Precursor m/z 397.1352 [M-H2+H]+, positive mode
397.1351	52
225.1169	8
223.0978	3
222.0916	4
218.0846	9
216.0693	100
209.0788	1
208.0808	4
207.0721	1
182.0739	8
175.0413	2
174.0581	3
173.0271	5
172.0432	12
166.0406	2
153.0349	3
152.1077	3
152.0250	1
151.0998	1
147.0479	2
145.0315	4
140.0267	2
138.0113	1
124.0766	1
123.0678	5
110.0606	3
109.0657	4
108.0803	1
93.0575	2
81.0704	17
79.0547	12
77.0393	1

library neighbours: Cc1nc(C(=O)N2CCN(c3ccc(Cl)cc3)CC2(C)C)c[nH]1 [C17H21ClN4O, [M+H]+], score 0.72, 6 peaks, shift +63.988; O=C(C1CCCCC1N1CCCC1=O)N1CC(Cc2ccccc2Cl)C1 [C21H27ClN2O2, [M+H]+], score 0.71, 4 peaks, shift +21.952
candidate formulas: C20H22F4N2S (-1.0 ppm), C19H27ClN2O3S (+1.2 ppm), C15H26O12 (+2.9 ppm); 147 CHNOPSFCl formulas within 10 ppm
formula: C19H27ClN2O3S
precursor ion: C19H26ClN2O3S+
fragments: 218.0846 C9H16NO3S+, 216.0693 C9H14NO3S+, 172.0432 C7H10NO2S+, 81.0704 C6H9+, 79.0547 C6H7+
rdbe: 7
smiles: CC1(C)CN(c2ccc(Cl)cc2)CCN1C(=O)CC1CCCS(=O)(=O)C1
instrument: Bruker timsTOF Pro 2
collision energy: stepped 20/40/60 eV
ccs: 189.2
